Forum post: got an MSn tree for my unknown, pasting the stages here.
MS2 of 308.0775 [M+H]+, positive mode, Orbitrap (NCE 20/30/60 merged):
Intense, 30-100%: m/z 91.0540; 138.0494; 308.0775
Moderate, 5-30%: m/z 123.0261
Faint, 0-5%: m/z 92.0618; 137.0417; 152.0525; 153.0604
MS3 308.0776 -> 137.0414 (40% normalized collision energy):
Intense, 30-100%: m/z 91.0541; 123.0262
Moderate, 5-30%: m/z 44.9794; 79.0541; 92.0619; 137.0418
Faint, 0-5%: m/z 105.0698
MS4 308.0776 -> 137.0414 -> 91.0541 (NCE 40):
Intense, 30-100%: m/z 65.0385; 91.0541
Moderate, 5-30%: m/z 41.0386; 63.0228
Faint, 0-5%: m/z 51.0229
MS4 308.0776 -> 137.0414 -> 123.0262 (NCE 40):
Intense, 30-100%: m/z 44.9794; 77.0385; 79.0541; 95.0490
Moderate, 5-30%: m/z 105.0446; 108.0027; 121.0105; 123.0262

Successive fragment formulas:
C15H18NO2S2+ -(C7H9NO2S)-> C8H9S+ -(CH2S)-> C7H7+
C15H18NO2S2+ -(C7H9NO2S)-> C8H9S+ -(CH2)-> C7H7S+
{"formula": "C15H17NO2S2", "smiles": "Cc1ccc(S(C)=NS(=O)(=O)c2ccc(C)cc2)cc1"}
